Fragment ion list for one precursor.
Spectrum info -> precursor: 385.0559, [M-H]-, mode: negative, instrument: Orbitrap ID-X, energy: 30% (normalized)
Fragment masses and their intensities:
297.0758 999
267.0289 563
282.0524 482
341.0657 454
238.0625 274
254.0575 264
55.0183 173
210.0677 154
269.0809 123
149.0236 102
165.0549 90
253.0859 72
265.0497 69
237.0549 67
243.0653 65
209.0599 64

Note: [M-H]- assumed; M = 385.0559 + 1.0073 = 386.0632 Da.
Searched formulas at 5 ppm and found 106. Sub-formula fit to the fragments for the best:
C13H21ClFN2O4PS -0.1 ppm, 100%
C11H15F5O9 -1.2 ppm, 90%
C19H14O9 -1.6 ppm, 100%
C15H10F4N4O4 -1.7 ppm, 94%
C9H18ClF3N4O5S -1.8 ppm, 95%
Parsimony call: C19H14O9 (-1.6 ppm, RDBE 13) beats C13H21ClFN2O4PS, which covers the fragments equally but needs more heteroatom kinds.
Assign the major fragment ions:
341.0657 C18H13O7-, loss of carbon dioxide (CO2)
297.0758 C17H13O5-, loss of C2O4
282.0524 C16H10O5-, loss of C3H3O4
269.0809 C16H13O4-, loss of C3O5
267.0289 C15H7O5-, loss of C4H6O4
254.0575 C15H10O4-, loss of C4H3O5
238.0625 C15H10O3-, loss of C4H3O6
Conclusion: Stictic acid, C19H14O9, COc1cc(C)c2c(c1C=O)Oc1c(c(C)c(O)c3c1C(O)OC3=O)OC2=O.
Configuration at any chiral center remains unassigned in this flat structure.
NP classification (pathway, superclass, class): Polyketides > Aromatic polyketides > Depsidones
